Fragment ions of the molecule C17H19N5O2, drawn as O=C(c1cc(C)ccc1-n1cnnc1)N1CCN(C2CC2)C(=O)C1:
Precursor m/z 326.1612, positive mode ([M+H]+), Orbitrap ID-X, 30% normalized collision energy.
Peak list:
186.066(1000),113.107(328),326.162(298),111.092(150),187.087(144),298.167(136),241.109(124),269.104(87),202.098(86),159.055(83),161.071(82),229.109(71),84.081(57),96.081(50),56.049(41),112.099(37),188.082(37),280.156(24),58.065(24),70.065(24)
